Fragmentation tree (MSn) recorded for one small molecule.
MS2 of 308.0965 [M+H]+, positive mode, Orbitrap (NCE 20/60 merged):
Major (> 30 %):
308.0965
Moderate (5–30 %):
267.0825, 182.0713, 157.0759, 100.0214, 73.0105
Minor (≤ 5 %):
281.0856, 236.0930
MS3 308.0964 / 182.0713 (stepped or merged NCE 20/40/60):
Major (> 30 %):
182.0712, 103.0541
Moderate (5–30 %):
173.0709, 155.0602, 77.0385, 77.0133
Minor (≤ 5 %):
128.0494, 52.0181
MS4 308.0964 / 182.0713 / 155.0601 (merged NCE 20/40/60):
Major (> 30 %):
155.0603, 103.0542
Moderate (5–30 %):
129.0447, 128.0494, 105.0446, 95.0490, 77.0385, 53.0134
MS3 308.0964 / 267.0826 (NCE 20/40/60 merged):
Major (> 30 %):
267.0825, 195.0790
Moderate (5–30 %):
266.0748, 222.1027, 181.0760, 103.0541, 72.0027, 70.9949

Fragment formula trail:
C16H14N5S+, minus CHN2 gives C15H13N3S+
Which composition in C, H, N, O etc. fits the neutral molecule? C16H13N5S
Common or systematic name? 3-(4-methyl-1,3-thiazol-2-yl)-7-phenylpyrazolo[1,5-a]pyrimidin-2-amine
Propose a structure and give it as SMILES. n1c(C)csc1-c1c(N)nn2c(-c3ccccc3)ccnc12
